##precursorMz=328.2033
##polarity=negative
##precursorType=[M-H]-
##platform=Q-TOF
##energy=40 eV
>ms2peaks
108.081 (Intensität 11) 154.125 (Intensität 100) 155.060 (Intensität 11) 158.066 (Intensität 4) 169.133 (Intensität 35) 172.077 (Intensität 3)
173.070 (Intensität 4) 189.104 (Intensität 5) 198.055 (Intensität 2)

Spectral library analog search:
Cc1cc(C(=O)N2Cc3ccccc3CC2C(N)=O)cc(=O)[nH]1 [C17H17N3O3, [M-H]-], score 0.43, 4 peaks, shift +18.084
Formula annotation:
C19H27N3O2
Annotated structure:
O=C(CN1Cc2ccccc2CC1C(N)=O)NCC1CCCCC1
Name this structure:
2-{[(cyclohexylmethyl)carbamoyl]methyl}-1,2,3,4-tetrahydroisoquinoline-3-carboxamide
